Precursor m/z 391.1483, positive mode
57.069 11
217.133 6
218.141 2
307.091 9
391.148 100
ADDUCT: [M+H]+
FORMULA: C20H23FN2O3S
GROUPS: amide, aniline nitrogen, sulfonamide, benzene ring, aryl fluoride
SMILES: Cc1cc(F)ccc1S(=O)(=O)Nc1ccc2c(c1)N(C(=O)C(C)(C)C)CC2
INSTRUMENT: Orbitrap ID-X
COLLISION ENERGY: NCE 20
